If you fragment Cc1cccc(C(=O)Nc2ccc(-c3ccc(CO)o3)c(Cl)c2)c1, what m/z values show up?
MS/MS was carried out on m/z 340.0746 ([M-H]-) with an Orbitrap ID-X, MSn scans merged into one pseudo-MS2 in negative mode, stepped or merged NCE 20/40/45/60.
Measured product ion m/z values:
productMz:340.074 height:100 id:C19H15ClNO3-
productMz:218.001 height:24 id:C11H5ClNO2-
productMz:310.064 height:19 id:C18H13ClNO2-
productMz:294.069 height:18 id:C18H13ClNO-
productMz:322.063 height:17 id:C19H13ClNO2-
productMz:191.014 height:16
